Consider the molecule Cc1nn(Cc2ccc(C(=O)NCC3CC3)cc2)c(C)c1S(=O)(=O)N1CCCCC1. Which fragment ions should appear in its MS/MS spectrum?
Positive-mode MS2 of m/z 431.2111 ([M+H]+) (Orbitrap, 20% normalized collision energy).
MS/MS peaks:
- STRONG [> 30 %]: 431.211 [C22H31N4O3S+], 188.107 [C12H14NO+]
- MEDIUM [5–30 %]: 266.165 [C17H20N3+], 242.096 [C10H16N3O2S+]
- WEAK [≤ 5 %]: 160.112 [C11H14N+], 212.118 [C13H14N3+], 213.102 [C13H13N2O+], 84.081 [C5H10N+], 145.101
